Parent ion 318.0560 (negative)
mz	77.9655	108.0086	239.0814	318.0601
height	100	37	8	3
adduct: [M-H]-
neutral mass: 319.0627
candidate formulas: C14H19ClFNS2 (+0.4 ppm), C7H10F5N7S (-1.8 ppm), C14H13N3O4S (+1.9 ppm), C10H17F3NO3PS (+4.4 ppm), C9H14ClN7O2S (+4.6 ppm); 70 CHNOPSFCl formulas within 10 ppm
formula: C14H13N3O4S
fragments: 239.0814 C14H11N2O2-, 77.9655 NO2S-
smiles: NS(=O)(=O)c1cc(-c2nc(CCc3ccccc3)no2)co1
instrument: Bruker timsTOF Pro 2
collision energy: 40 eV
ccs: 184.2
